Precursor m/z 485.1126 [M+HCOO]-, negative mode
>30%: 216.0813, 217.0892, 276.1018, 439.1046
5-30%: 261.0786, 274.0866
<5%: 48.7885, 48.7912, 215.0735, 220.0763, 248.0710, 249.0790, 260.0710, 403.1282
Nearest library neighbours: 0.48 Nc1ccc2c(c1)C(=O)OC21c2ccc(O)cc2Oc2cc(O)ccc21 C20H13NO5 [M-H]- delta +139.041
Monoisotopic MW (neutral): 440.1139
What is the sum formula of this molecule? C23H21ClN2O5
Q: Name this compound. RSL3
Give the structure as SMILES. COC(=O)c1ccc(C2c3[nH]c4ccccc4c3CC(C(=O)OC)N2C(=O)CCl)cc1
MS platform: Orbitrap ID-X, MSn scans merged into one pseudo-MS2
Energy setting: NCE 15/20/40/60 merged
